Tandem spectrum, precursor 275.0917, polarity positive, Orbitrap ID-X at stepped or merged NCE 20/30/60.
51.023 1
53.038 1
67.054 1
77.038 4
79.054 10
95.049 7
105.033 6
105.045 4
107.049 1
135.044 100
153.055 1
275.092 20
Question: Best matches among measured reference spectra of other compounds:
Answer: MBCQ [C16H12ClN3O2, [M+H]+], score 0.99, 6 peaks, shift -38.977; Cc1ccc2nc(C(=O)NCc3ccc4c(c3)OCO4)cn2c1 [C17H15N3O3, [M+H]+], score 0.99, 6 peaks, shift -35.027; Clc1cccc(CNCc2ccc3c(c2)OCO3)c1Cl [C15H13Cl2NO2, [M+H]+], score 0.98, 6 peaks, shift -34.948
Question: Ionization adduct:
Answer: [M+H]+
Question: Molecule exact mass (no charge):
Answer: 274.0841
Question: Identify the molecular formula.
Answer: C15H14O5
Question: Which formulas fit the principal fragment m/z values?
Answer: 135.044 C8H7O2+, 105.033 C7H5O+, 95.049 C6H7O+, 79.054 C6H7+, 77.038 C6H5+
Question: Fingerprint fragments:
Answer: 135.044 = methylenedioxybenzyl or methoxybenzoyl; 77.038 = phenyl
Question: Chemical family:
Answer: Kavalactones
Question: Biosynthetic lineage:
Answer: Shikimates and Phenylpropanoids / Styrylpyrones
Question: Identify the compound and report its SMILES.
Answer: COc1cc(CCc2ccc3c(c2)OCO3)oc(=O)c1
Question: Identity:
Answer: 6-[2-(1,3-benzodioxol-5-yl)ethyl]-4-methoxypyran-2-one
Question: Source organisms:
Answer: Polygala sellowiana, Polygala sabulosa and 2 more
